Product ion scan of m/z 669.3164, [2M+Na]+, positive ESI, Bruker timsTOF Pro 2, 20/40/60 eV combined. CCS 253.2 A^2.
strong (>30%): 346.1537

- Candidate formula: C16H22FN3O3
- Assign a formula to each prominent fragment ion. 346.1537 C16H22FN3NaO3+
